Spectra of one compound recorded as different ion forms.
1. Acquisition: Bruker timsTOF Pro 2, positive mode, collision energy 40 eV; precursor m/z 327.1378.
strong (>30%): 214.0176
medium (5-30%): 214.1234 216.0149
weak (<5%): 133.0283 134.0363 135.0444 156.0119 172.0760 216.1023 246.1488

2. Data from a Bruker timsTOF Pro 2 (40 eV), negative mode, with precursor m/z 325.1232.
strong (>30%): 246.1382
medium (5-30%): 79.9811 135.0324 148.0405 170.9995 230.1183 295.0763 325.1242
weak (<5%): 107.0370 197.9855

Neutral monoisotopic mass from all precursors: 326.1305 from 327.1378 as [M+H]+, 326.1305 from 325.1232 as [M-H]-.
1. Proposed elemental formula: C15H22N2O4S
2. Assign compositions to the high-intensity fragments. from the [M+H]+ precursor, 214.1234 C14H16NO+; 214.0176 C8H8NO4S+; 135.0444 C8H7O2+
3. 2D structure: COc1ccc(S(N)(=O)=O)cc1C(=O)N1CC(C)CC(C)C1
4. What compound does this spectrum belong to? 3-(3,5-dimethylpiperidine-1-carbonyl)-4-methoxybenzene-1-sulfonamide
